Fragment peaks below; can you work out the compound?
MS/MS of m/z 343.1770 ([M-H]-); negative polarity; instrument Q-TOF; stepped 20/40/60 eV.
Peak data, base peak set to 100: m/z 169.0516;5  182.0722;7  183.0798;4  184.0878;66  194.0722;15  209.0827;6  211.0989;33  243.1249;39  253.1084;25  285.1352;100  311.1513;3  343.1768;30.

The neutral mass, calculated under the [M-H]- assumption, is 343.1770 + 1.0073 = 344.1843 Da.
46 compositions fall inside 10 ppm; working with C18H24N4O3 (-1.6 ppm; RDBE 9).
My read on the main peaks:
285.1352 C15H17N4O2-, loss of C3H6O
253.1084 C14H13N4O-, loss of C4H10O2
243.1249 C13H15N4O-, loss of C5H8O2
211.0989 C12H11N4-, loss of C6H12O3
184.0878 C11H10N3-, loss of C7H13NO3
Observed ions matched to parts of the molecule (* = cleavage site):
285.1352 *CC(=O)N1CC(OC)CC1c1nc(-c2cccnc2)c[nH]1
253.1084 *CC(=O)N1CC(*)CC1c1nc(-c2cccnc2)c[nH]1
243.1249 *N1CC(OC)CC1c1nc(-c2cccnc2)c[nH]1
211.0989 *C1CC(c2nc(-c3cccnc3)c[nH]2)N(*)C1
Structure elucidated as COC1CC(c2nc(-c3cccnc3)c[nH]2)N(C(=O)CC(C)(C)O)C1; its formula is C18H24N4O3.
